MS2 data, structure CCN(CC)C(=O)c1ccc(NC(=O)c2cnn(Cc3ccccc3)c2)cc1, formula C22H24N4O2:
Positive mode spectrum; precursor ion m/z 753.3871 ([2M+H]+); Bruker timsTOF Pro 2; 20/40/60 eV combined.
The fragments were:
HIGH, 30-100%: 377.198 [C22H25N4O2+] | MID, 5-30%: 91.054 [C7H7+] / 304.108 [C18H14N3O2+] | LOW, 0-5%: 100.076 [C5H10NO+] / 185.072 [C11H9N2O+] / 283.182
Ion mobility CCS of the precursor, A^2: 288.8
